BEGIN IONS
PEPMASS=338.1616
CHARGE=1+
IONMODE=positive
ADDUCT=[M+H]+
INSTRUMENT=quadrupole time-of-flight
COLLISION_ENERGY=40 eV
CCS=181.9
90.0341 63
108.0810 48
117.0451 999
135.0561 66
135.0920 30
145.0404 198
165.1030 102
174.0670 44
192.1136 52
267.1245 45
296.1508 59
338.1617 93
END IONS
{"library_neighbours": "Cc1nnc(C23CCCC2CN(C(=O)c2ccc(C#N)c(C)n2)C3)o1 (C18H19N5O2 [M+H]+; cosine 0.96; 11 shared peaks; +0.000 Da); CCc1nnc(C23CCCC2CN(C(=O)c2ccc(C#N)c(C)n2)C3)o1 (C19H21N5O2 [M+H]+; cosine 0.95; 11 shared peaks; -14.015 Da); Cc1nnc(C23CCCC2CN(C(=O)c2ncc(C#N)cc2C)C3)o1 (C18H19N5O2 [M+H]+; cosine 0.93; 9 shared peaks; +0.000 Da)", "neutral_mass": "337.1539", "formula": "C18H19N5O2", "smiles": "Cc1nnc(C23CCCC2CN(C(=O)c2cc(C)c(C#N)cn2)C3)o1"}
